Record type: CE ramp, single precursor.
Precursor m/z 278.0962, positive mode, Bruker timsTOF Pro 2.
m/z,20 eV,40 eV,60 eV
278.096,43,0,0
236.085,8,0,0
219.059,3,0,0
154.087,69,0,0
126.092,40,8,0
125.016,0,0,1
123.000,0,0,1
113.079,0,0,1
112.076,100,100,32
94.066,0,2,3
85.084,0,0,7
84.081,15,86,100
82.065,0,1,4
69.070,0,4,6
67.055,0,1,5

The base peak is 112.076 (C6H10NO+) when the collision energy is low and 84.081 (C5H10N+) when it is high.
ADDUCT: [M+H]+
FORMULA: C13H15N3O2S
SMILES: CC(=O)N1CCCC(c2nc(-c3ccsc3)no2)C1
NAME: 1-{3-[3-(thiophen-3-yl)-1,2,4-oxadiazol-5-yl]piperidin-1-yl}ethan-1-one
